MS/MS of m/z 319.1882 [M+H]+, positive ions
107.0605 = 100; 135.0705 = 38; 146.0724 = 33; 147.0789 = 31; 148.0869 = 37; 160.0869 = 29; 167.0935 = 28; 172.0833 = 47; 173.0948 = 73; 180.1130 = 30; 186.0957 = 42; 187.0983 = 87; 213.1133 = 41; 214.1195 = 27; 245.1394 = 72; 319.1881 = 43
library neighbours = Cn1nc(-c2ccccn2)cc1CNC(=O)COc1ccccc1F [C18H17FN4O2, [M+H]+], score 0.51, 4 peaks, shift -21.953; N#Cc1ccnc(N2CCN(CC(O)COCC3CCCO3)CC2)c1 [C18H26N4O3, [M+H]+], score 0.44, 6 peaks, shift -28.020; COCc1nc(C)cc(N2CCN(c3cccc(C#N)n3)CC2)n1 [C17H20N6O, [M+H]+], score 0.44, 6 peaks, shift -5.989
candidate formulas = C15H22N6O2 (+1.6 ppm), C9H24F2N6O4 (-5.6 ppm), C15H24F6 (+8.5 ppm), C10H20F2N10 (-9.8 ppm); 24 CHNOPSFCl formulas within 10 ppm
formula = C15H22N6O2
fragments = 148.0869 C8H10N3+; 146.0724 C8H8N3+; 107.0605 C6H7N2+
smiles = CCOCc1nc(C)cc(N2CC(OC)C(c3c[nH]nn3)C2)n1
instrument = Bruker timsTOF Pro 2
collision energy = 40 eV
ccs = 181.5
